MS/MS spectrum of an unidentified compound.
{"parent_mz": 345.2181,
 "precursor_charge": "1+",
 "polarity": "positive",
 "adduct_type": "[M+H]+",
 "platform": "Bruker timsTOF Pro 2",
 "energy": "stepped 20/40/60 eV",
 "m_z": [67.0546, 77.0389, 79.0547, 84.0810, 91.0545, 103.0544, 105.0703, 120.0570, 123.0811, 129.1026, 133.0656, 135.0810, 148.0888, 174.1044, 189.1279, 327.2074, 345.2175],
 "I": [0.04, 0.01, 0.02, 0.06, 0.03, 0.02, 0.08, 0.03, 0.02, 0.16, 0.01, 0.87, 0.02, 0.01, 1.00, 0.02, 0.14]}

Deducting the [M+H]+ adduct from the precursor gives 345.2181 - 1.0073 = 344.2108 Da.
Note: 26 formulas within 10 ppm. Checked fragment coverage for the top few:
C13H28N8OS +0.4 ppm, 100%
C20H28N2O3 +2.4 ppm, 100%
C14H29N6O2P +5.4 ppm, 100%
Tie-break: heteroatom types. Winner C20H28N2O3 (+2.4 ppm, RDBE 8); runner-up C13H28N8OS needs more element kinds.
Sub-formulas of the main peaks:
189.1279 C13H17O+, loss of C7H12N2O2
135.0810 C9H11O+, loss of C11H18N2O2
129.1026 C6H13N2O+, loss of C14H16O2
120.0570 C8H8O+, loss of C12H21N2O2
105.0703 C8H9+, loss of C12H20N2O3
84.0810 C5H10N+, loss of C15H19NO3
67.0546 C5H7+, loss of C15H22N2O3
Portions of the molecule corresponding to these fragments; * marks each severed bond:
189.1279 *C1(c2ccc(C)c(OC)c2)CCCC1
129.1026 *NC1CCCCNC1=O
120.0570 *c1ccc(C)c(OC)c1
67.0546 *C1(*)CCCC1
Match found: C20H28N2O3 / COc1cc(C2(C(=O)NC3CCCCNC3=O)CCCC2)ccc1C
